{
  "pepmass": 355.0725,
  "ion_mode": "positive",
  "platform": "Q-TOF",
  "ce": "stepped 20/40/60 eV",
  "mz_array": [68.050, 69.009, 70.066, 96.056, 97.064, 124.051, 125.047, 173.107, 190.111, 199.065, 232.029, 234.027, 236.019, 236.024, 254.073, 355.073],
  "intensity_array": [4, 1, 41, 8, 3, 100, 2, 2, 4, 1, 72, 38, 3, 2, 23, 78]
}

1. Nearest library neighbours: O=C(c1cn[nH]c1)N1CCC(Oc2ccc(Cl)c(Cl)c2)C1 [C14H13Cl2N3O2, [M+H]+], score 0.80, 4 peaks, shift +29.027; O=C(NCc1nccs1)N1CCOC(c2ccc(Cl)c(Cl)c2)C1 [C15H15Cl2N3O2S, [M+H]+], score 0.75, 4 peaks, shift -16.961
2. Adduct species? [M+H]+
3. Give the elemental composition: C15H16Cl2N4O2
4. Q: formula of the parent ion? C15H17Cl2N4O2+
5. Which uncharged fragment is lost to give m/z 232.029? C5H5N3O
6. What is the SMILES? Cn1ccc(NC(=O)N2CCC(Oc3ccc(Cl)c(Cl)c3)C2)n1
